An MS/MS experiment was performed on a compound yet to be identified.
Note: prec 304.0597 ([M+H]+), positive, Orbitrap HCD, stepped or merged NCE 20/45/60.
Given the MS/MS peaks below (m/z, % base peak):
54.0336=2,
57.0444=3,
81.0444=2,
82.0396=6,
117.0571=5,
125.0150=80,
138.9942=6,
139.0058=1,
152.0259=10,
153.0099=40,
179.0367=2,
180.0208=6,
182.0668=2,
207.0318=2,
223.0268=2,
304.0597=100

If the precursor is [M+H]+, then M = 304.0597 - 1.0073 = 303.0524 Da.
Taking C13H10ClN5O2 from the 29 candidates at 5 ppm (+0.4 ppm error, RDBE 11).
Fragment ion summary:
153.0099 C8H6ClO+, loss of C5H5N5O
138.9942 C7H4ClO+, loss of C6H7N5O
125.0150 C7H6Cl+, loss of C6H5N5O2; chlorobenzyl
The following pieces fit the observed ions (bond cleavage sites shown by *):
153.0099 *CC(=O)c1ccc(Cl)cc1
138.9942 *C(=O)c1ccc(Cl)cc1
Our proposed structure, Cn1nnc2c(=O)n(CC(=O)c3ccc(Cl)cc3)cnc21, matches the formula C13H10ClN5O2.
